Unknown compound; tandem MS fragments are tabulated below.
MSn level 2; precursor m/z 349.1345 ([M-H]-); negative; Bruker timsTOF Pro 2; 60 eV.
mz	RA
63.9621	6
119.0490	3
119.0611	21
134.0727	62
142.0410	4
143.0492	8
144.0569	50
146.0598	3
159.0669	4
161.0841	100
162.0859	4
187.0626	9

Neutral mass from [M-H]-: 349.1345 + 1.0073 = 350.1418 Da.
Elemental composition C16H22N4O3S (+1.5 ppm, RDBE 8), picked from 71 formulas within 10 ppm.
Product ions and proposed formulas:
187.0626 C9H7N4O-, loss of C7H14O2S
161.0841 C8H9N4-, loss of C8H12O3S
159.0669 C8H7N4-, loss of C8H14O3S
144.0569 C8H6N3-, loss of C8H15NO3S
142.0410 C8H4N3-, loss of C8H17NO3S
134.0727 C7H8N3-, loss of C9H13NO3S
63.9621 O2S-, loss of C16H21N4O
Rough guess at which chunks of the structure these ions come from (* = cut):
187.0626 *C(=O)Nc1ncnc2[nH]c(C)c(C)c12
161.0841 *Nc1ncnc2[nH]c(C)c(C)c12
159.0669 *Nc1ncnc2[nH]c(C)c(C)c12
144.0569 *c1ncnc2[nH]c(C)c(C)c12
Taken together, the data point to 3-(cyclopentanesulfonyl)-N-{5,6-dimethyl-7H-pyrrolo[2,3-d]pyrimidin-4-yl}propanamide (C16H22N4O3S; Cc1[nH]c2ncnc(NC(=O)CCS(=O)(=O)C3CCCC3)c2c1C).
